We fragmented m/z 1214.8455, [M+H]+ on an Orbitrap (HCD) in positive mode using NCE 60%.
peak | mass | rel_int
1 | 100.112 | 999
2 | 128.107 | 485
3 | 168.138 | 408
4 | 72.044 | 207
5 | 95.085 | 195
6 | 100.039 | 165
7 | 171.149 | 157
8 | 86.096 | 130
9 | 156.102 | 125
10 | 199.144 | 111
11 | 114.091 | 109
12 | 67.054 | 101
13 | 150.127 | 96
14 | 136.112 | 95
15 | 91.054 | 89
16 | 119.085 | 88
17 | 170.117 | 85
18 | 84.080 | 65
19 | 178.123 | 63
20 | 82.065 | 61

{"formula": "C63H111N11O12", "smiles": "C=CC=CCC(C)C(O)C1C(=O)NC(CC)C(=O)N(C)CC(=O)N(C)C(CC(C)C)C(=O)NC(C(C)C)C(=O)N(C)C(CC(C)C)C(=O)NC(C)C(=O)NC(C)C(=O)N(C)C(CC(C)C)C(=O)N(C)C(CC(C)C)C(=O)N(C)C(C(C)C)C(=O)N1C", "name": "Voclosporin"}
